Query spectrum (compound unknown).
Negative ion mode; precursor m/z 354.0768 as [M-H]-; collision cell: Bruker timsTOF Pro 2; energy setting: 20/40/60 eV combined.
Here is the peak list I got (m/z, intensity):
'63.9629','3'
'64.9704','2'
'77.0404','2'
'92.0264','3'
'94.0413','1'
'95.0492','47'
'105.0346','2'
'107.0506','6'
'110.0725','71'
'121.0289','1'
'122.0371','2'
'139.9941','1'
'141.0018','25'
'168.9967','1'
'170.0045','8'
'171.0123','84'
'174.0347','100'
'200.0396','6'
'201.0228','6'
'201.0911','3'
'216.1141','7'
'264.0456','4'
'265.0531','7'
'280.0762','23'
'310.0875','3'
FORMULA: C14H17N3O6S
SMILES: COc1cc(S(=O)(=O)N(C)c2ccn(C)n2)cc(C(=O)O)c1OC
